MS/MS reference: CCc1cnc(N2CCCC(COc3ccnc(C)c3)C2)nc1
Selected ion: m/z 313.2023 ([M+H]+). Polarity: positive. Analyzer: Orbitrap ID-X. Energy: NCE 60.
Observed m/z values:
81.0695 2
124.0865 2
136.0865 8
150.1022 100
162.1021 2
176.1180 4
204.1493 9
